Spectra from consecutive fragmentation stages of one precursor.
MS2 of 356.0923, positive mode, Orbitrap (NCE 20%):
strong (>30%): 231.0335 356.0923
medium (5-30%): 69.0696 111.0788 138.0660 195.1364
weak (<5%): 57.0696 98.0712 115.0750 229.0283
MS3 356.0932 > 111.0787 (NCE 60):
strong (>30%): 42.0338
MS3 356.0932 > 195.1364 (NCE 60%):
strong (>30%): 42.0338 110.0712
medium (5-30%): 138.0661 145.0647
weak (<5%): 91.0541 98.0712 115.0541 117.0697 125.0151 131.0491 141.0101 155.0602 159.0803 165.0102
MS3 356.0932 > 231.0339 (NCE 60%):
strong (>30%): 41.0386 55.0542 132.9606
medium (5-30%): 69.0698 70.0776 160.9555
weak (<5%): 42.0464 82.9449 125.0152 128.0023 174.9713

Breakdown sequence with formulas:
C16H20Cl2N3O2+ -(C11H11Cl2O2)-> C5H9N3+
C16H20Cl2N3O2+ -(C6H3Cl2O)-> C10H17N3O+
C16H20Cl2N3O2+ -(C5H7N3O)-> C11H13Cl2O+
- Name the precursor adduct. [M+H]+
- So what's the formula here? C16H19Cl2N3O2
- What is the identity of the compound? 1-(2,4-dichlorophenoxy)-1-(3,5-dimethyl-1H-1,2,4-triazol-1-yl)-3,3-dimethyl-2-butanone
- Suggested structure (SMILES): Cc1nc(C)n(C(Oc2ccc(Cl)cc2Cl)C(=O)C(C)(C)C)n1
